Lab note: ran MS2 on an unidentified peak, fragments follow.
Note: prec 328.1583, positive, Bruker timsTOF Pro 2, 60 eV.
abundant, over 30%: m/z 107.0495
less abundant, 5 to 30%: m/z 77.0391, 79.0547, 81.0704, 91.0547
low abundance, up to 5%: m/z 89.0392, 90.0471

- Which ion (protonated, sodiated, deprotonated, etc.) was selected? [M+H]+
- What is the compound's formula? C16H25NO4S
- Give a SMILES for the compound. COC1CCCCC1NCc1ccc(S(=O)(=O)CCO)cc1
